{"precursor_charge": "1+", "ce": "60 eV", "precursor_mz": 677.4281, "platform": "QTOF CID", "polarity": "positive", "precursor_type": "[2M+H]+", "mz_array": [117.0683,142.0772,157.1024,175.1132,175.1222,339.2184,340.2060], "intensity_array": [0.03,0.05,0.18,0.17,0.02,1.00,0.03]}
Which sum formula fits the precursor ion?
C40H53N8O2+
Q: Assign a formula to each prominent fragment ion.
339.2184 C20H27N4O+; 175.1132 C12H15O+; 157.1024 C12H13+; 142.0772 C11H10+; 117.0683 C9H9+
Provide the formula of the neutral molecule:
C20H26N4O
From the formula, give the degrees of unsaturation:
10
Does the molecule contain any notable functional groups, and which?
amide; benzene ring
What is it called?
3-cyclopropyl-7-[2-(2-methylbutan-2-yl)benzoyl]-5H,6H,7H,8H-[1,2,4]triazolo[4,3-a]pyrazine
Q: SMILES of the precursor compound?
CCC(C)(C)c1ccccc1C(=O)N1CCn2c(nnc2C2CC2)C1
